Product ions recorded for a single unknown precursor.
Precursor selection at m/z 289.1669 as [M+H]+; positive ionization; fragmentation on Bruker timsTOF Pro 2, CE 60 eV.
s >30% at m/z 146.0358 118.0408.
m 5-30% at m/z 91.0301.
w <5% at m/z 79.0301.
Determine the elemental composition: C15H20N4O2. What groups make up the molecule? amide; pyrrolidine; pyrazole; pyrimidine. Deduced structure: CC(C)COC1CCN(C(=O)c2cnn3cccnc23)C1.
